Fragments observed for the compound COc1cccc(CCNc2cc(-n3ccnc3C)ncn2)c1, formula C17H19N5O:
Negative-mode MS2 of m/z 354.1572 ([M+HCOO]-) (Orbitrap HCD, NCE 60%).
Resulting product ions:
mass 44.998 | RelativeIntensity 95 / mass 65.014 | RelativeIntensity 6 | annotation C3HN2- / mass 81.046 | RelativeIntensity 8 | annotation C4H5N2- / mass 92.026 | RelativeIntensity 8 / mass 106.042 | RelativeIntensity 42 | annotation C7H6O- / mass 121.030 | RelativeIntensity 21 / mass 121.066 | RelativeIntensity 51 | annotation C8H9O- / mass 174.079 | RelativeIntensity 100 | annotation C8H8N5- / mass 308.152 | RelativeIntensity 2 | annotation C17H18N5O-
